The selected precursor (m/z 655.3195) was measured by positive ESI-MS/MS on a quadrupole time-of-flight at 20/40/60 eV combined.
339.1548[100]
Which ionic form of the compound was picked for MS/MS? [2M+Na]+
Mass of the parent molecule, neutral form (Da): 316.1648
Give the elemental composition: C15H20N6O2
Calculated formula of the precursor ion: C30H40N12NaO4+
Write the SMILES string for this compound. Cc1c(C(=O)NCc2cc(OC3CCNC3)ccn2)nnn1C
